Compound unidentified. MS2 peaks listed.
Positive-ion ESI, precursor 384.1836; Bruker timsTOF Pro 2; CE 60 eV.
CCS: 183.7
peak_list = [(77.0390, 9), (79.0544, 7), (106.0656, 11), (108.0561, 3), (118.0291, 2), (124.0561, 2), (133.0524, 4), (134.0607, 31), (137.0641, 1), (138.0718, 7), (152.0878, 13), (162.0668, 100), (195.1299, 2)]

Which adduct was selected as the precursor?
[M+H]+
Composition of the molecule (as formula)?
C20H22FN5O2
What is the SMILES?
Cc1[nH]c2ccnn2c(=O)c1CC(=O)N1CCN(c2ccccc2F)CC1C
